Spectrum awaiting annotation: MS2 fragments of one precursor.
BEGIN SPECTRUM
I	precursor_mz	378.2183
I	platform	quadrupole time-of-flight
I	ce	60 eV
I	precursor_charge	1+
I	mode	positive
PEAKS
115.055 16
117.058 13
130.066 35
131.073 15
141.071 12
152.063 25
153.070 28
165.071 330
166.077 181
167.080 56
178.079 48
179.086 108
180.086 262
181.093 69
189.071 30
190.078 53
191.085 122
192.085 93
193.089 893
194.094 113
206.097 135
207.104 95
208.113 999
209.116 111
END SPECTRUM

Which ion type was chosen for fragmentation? [M+H]+. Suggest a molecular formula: C23H27N3O2. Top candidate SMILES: CC(=O)NC1CCCN(C(=O)CN2CCc3c(-c4ccccc4)cccc32)C1. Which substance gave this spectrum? N-{1-[2-(4-phenyl-2,3-dihydro-1H-indol-1-yl)acetyl]piperidin-3-yl}acetamide.
